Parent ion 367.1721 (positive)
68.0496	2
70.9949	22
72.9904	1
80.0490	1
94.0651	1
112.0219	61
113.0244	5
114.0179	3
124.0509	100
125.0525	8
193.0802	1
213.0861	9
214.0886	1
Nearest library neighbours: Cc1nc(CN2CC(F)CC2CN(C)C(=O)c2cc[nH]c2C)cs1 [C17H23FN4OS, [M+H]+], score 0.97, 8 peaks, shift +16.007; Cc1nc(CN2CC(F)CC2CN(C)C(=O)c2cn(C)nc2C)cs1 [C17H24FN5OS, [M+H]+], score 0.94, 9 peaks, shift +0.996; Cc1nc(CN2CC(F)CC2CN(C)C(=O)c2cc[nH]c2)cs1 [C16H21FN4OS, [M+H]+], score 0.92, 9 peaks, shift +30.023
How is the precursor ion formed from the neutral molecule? [M+H]+
Q: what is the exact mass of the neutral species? 366.1638
Possible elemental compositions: C16H23FN6OS (+2.8 ppm), C8H19F5N10O (-4.2 ppm), C19H26O7 (-8.3 ppm); 68 CHNOPSFCl formulas within 10 ppm
What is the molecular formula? C16H23FN6OS
Give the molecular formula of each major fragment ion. 213.0861 C10H14FN2S+, 124.0509 C5H6N3O+, 112.0219 C5H6NS+
Calculate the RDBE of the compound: 8
Proposed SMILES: Cc1nc(CN2CC(F)CC2CN(C)C(=O)c2cnn(C)c2N)cs1
MS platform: Bruker timsTOF Pro 2
Which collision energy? 60 eV
Collision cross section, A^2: 182.0
